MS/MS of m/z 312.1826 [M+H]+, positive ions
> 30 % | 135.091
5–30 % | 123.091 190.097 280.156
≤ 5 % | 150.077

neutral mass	311.1746
candidate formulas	C9H23ClFN9 (+1.4 ppm), C14H22FN5O2 (-1.4 ppm), C17H21N5O (+2.3 ppm), C13H26FNO6 (+2.9 ppm), C9H25N7O3S (+4.4 ppm); 10 CHNOPSFCl formulas within 5 ppm
formula	C17H21N5O
precursor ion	C17H22N5O+
fragments	280.156 C16H18N5+; 190.097 C10H12N3O+; 135.091 C8H11N2+; 123.091 C7H11N2+
groups	amide, pyridine, pyrimidine
smiles	CN(C)c1ncccc1CNC(=O)c1ncnc2c1CCCC2
instrument	Orbitrap ID-X
collision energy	NCE 30
